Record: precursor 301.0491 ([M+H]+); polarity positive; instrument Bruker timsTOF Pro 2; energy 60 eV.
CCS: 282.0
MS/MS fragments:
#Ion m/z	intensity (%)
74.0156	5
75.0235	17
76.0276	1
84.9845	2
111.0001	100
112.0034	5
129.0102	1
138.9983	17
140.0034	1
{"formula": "C14H9ClN4O2", "groups": "ester, benzene ring, aryl chloride", "smiles": "O=C(Oc1ccc(-n2cnnn2)cc1)c1cccc(Cl)c1", "name": "4-(1H-1,2,3,4-tetrazol-1-yl)phenyl 3-chlorobenzoate"}
